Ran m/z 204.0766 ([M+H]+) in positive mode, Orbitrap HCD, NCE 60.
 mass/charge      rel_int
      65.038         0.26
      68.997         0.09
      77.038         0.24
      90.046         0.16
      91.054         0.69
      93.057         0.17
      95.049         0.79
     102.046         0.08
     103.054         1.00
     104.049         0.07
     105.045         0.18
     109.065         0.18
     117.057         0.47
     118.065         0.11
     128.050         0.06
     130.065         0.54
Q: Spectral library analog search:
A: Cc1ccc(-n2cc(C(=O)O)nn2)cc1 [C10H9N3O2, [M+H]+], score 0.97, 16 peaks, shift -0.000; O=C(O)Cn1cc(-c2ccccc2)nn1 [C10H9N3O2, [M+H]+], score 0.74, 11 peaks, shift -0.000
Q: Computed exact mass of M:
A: 203.0695
Q: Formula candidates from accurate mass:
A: C10H9N3O2 (-0.8 ppm), C7H13ClF3N (+2.3 ppm), C5H10ClN7 (+3.5 ppm)
Q: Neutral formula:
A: C10H9N3O2
Q: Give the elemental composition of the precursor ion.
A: C10H10N3O2+
Q: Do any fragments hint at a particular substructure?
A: 77.038 = phenyl
Q: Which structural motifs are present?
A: carboxylic acid; benzene ring
Q: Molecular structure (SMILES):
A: OC(=O)c1cn(-c2cccc(C)c2)nn1
